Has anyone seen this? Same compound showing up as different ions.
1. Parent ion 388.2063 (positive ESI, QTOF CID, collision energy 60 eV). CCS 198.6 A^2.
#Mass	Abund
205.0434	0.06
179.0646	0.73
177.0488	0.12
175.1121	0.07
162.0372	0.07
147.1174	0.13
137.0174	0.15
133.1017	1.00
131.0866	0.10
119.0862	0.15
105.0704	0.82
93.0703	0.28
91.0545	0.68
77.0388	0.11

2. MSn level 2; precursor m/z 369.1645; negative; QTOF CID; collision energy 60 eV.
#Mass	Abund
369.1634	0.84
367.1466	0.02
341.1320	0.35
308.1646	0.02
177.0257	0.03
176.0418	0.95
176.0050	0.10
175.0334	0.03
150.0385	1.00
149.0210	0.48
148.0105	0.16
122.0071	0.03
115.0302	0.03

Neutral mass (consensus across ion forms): 370.1725 from 388.2063 as [M+NH4]+, 370.1718 from 369.1645 as [M-H]-
FORMULA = C21H26N2O2S
FRAGMENTS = from the [M-H]- precursor, 341.1320 C19H21N2O2S-; 176.0418 C9H8N2S-; 176.0050 C8H4N2OS-; 150.0385 C8H8NS-; 148.0105 C7H4N2S-
SMILES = N#Cc1c(NC(=O)CC23CC4CC(CC(O)(C4)C2)C3)sc2c1CCCC2
